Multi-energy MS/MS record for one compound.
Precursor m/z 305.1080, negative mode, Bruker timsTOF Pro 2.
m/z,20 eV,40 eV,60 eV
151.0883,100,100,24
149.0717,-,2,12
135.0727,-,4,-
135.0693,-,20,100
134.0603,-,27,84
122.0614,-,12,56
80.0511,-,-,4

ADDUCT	[M-H]-
FRAGMENTS	151.0883 C8H11N2O-, 149.0717 C8H9N2O-, 134.0603 C8H8NO-, 122.0614 C7H8NO-
FORMULA	C14H18N4O2S
NAME	1-[(4,6-dimethyl-2-oxo-1,2-dihydropyridin-3-yl)methyl]-3-[(2-methyl-1,3-thiazol-5-yl)methyl]urea
SMILES	Cc1cc(C)c(CNC(=O)NCc2cnc(C)s2)c(=O)[nH]1
